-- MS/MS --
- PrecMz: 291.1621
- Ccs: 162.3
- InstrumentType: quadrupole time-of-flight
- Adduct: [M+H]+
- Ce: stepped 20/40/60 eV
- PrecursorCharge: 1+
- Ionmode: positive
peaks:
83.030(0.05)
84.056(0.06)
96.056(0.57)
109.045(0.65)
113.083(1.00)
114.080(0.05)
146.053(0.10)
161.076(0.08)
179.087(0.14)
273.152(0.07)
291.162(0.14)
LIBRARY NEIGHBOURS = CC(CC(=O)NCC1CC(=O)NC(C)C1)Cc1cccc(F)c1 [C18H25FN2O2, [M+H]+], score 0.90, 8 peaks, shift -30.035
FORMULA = C15H19FN4O
FRAGMENTS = 113.083 C4H9N4+; 109.045 C7H6F+; 96.056 C4H6N3+
SMILES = Cc1nc(CNC(=O)CC(C)Cc2cccc(F)c2)n[nH]1
NAME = 4-(3-fluorophenyl)-3-methyl-N-[(5-methyl-1H-1,2,4-triazol-3-yl)methyl]butanamide
